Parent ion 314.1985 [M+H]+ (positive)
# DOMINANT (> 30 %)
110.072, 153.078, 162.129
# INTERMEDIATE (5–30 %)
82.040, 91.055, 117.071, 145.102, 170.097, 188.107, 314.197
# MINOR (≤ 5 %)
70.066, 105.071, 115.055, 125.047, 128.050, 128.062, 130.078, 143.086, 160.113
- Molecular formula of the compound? C17H23N5O
- Peaks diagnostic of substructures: 91.055 = benzyl/tropylium
- Present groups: urea, benzene ring, piperidine
- What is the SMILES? CCn1ncnc1CNC(=O)N1CCCC(c2ccccc2)C1
- Instrument: Bruker timsTOF Pro 2
- Collision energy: stepped 20/40/60 eV
- CCS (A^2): 175.2
